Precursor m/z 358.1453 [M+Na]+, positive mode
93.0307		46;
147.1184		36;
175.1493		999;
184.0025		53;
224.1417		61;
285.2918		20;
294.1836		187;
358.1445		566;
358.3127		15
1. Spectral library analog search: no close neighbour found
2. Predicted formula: C18H25NO3S
3. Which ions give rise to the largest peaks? 175.1493 C13H19+, 147.1184 C11H15+
4. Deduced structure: Cc1cc(CS(=O)(=O)Cc2c(C)cc(C(C)(C)C)cc2C)no1
5. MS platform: Bruker timsTOF Pro 2
6. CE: 20 eV
7. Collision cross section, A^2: 209.4
